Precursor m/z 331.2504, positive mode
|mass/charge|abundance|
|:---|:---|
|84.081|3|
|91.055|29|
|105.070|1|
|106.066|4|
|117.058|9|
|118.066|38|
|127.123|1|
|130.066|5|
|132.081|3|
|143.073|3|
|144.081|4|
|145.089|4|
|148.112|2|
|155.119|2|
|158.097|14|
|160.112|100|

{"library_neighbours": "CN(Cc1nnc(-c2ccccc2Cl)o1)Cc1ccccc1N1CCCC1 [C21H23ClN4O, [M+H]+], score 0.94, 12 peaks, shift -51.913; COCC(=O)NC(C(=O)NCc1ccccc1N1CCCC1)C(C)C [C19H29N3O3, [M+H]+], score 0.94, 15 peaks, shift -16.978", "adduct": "[M+H]+", "neutral_mass": "330.2420", "candidate_formulas": "C16H31FN4O2 (+0.1 ppm), C19H30N4O (+3.5 ppm), C9H28F2N10O (+4.7 ppm), C16H34N4OS (-6.7 ppm), C12H27FN10 (+8.2 ppm); 10 CHNOPSFCl formulas within 10 ppm", "formula": "C19H30N4O", "smiles": "CN(C)C1CCCN(C(=O)NCc2ccccc2N2CCCC2)C1", "instrument": "Bruker timsTOF Pro 2", "collision_energy": "60 eV", "ccs": "180.6"}
